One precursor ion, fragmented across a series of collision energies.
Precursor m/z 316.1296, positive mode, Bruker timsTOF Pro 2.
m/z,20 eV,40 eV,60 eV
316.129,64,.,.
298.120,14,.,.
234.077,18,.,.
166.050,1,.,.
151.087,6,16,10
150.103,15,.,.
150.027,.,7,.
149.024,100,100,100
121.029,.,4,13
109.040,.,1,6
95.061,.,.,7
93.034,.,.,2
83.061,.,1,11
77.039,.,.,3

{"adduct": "[M+H]+", "fragments": "298.120 C16H16N3O3+, 234.077 C12H12NO4+, 151.087 C8H11N2O+, 150.103 C8H12N3+, 149.024 C8H5O3+, 121.029 C7H5O2+, 83.061 C4H7N2+", "formula": "C16H17N3O4", "smiles": "Cn1nccc1C1OCCC1NC(=O)c1cccc2c1OCO2"}
